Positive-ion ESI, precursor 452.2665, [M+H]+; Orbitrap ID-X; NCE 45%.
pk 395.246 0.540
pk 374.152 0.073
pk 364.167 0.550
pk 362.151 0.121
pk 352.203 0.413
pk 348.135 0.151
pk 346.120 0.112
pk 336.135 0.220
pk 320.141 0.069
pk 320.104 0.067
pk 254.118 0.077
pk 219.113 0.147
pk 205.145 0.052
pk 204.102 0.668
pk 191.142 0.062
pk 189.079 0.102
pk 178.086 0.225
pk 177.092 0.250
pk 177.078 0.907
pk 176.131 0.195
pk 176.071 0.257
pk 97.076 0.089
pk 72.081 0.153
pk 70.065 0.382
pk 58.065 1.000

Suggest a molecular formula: C25H33N5O3. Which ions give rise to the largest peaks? 395.246 C23H31N4O2+; 364.167 C21H22N3O3+; 352.203 C21H26N3O2+; 204.102 C12H14NO2+; 58.065 C3H8N+. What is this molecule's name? (rac)-BAY1238097. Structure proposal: CNC(=O)N1N=C(c2ccc(N3CCN(C)CC3)cc2)c2cc(OC)c(OC)cc2CC1C.
